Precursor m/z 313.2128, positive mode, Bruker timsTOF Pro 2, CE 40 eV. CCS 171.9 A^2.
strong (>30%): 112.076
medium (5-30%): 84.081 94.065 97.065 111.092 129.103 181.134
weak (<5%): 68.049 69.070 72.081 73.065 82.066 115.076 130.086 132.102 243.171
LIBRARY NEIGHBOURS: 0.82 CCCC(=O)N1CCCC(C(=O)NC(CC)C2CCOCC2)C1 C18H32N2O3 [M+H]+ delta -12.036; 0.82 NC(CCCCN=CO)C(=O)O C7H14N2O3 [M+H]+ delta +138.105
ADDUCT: [M+H]+
FORMULA: C16H28N2O4
RDBE: 4
GROUPS: carboxylic acid; amide; piperidine
SMILES: CCC(C)(CC(=O)O)NC(=O)C1CCN(C(=O)C(C)C)CC1
